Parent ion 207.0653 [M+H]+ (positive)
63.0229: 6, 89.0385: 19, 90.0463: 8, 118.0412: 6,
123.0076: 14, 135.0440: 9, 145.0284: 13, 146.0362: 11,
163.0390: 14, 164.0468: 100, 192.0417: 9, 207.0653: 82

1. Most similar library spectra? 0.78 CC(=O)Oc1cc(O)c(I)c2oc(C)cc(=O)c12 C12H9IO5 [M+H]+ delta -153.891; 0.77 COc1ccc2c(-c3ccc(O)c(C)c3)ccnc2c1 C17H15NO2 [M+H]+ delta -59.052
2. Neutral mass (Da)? 206.0579
3. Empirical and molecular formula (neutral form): C11H10O4
4. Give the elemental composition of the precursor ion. C11H11O4+
5. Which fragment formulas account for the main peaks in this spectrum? 164.0468 C9H8O3+, 163.0390 C9H7O3+, 145.0284 C9H5O2+
6. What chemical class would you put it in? Organoheterocyclic compounds > Benzopyrans
7. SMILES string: COc1cc(O)c2c(=O)cc(C)oc2c1
8. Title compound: Eugenin
9. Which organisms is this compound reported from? Syzygium aromaticum, Harrisonia perforata, Baeckea frutescens and 1 more
10. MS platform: Orbitrap ID-X, MSn scans merged into one pseudo-MS2
11. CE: NCE 20/40/60 merged
